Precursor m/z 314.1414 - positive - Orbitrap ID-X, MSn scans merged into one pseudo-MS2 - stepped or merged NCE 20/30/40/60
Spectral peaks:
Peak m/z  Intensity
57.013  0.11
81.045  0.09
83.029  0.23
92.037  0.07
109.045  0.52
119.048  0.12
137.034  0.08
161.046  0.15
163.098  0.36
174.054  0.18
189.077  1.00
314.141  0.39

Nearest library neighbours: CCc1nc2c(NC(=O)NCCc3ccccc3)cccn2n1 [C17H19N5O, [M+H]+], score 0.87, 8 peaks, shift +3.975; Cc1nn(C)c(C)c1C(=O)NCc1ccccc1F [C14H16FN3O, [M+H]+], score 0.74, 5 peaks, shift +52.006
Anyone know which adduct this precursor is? [M+H]+
Formula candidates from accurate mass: C16H16FN5O (+0.8 ppm), C12H21F2NO6 (+1.4 ppm), C15H23NO4S (-2.1 ppm); 15 CHNOPSFCl formulas within 5 ppm
Which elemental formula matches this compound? C16H16FN5O
Fragment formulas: 189.077 C9H9N4O+, 174.054 C8H6N4O+, 163.098 C8H11N4+, 161.046 C7H5N4O+, 109.045 C7H6F+
What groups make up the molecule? urea; benzene ring; pyridine; aryl fluoride
Name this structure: 3-{2-ETHYL-[1,2,4]TRIAZOLO[1,5-A]PYRIDIN-8-YL}-1-[(4-FLUOROPHENYL)METHYL]UREA
Assigned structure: CCc1nc2c(NC(=O)NCc3ccc(F)cc3)cccn2n1
